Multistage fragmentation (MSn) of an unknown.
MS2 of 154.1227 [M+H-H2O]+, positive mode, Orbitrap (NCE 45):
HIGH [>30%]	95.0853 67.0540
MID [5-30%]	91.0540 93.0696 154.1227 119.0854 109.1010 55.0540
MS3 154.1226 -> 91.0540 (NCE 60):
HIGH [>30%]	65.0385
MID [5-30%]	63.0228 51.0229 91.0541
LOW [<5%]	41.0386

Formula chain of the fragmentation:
C9H16NO+ -(C2H9NO)-> C7H7+
FORMULA: C9H17NO2
SMILES: NC1CCCCC1CCC(=O)O
NAME: 3-(2-aminocyclohexyl)propanoic acid
